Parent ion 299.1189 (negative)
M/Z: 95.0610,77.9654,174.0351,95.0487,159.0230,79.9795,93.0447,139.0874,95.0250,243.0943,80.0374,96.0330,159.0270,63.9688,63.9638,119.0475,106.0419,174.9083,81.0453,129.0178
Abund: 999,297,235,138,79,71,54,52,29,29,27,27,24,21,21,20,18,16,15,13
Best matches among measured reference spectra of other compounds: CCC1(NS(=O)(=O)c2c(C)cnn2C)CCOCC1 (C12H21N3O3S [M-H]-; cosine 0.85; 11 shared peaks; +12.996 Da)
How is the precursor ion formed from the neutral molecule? [M-H]-
Possible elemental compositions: C12H20N4O3S (+1.9 ppm), C7H21ClN8OS (+4.7 ppm), C13H13FN8 (+4.9 ppm); 36 CHNOPSFCl formulas within 10 ppm
Formula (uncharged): C12H20N4O3S
Assign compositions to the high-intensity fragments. 174.0351 C5H8N3O2S-; 159.0230 C5H7N2O2S-; 139.0874 C7H11N2O-; 95.0610 C5H7N2-; 95.0487 C6H7O-; 93.0447 C5H5N2-; 79.9795 H2NO2S-; 77.9654 NO2S-
Which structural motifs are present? amide, sulfonamide, pyrrolidine, imidazole
Translate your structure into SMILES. CCC(=O)N1CCC(NS(=O)(=O)c2cn(C)c(C)n2)C1
Instrument: Bruker timsTOF Pro 2
Energy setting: 60 eV
CCS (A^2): 177.1
